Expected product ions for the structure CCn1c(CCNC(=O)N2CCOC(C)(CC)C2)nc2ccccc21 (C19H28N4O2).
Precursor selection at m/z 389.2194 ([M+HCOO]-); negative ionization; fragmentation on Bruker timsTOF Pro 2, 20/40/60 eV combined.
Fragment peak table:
s (>30%): m/z 131.061 [C8H7N2-]	343.213 [C19H27N4O2-]	159.092 [C10H11N2-]
m (5-30%): m/z 171.113 [C8H15N2O2-]
w (<5%): m/z 130.053
